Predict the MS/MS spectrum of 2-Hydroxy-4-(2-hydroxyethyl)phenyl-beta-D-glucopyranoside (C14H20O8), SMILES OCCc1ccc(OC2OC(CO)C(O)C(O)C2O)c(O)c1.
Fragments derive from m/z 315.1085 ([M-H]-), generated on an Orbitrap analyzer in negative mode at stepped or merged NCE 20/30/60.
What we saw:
mz,intensity,formula
59.014,4,C2H3O2-
123.045,82,C7H7O2-
135.045,2,C8H7O2-
153.056,100,C8H9O3-
315.107,9,C14H19O8-
